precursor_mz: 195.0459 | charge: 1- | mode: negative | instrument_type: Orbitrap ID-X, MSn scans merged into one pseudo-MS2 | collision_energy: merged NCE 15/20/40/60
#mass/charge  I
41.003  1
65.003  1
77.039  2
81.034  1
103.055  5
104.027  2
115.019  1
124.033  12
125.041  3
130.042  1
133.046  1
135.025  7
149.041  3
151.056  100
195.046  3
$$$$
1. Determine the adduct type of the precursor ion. [M-H]-
2. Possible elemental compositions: C6H8N6S (+0.3 ppm), C8H11F3S (-0.9 ppm), C10H9FO3 (-2.0 ppm), C13H8O2 (+3.8 ppm); 6 CHNOPSFCl formulas within 5 ppm
3. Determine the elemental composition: C10H9FO3
4. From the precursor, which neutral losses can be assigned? CO2 (carbon dioxide) to 151.056
5. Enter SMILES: c1cc2c(cc1F)CC(C(=O)O)CO2
